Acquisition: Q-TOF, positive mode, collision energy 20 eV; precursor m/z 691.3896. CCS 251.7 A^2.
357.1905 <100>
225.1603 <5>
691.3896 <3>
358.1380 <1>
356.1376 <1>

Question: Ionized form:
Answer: [2M+Na]+
Question: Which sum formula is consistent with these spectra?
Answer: C17H26N4O3
Question: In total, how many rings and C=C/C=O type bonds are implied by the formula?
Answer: 7
Question: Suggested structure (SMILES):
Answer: CC1CCOC1C(=O)N1CCCN(Cc2noc(C3CC3)n2)CC1
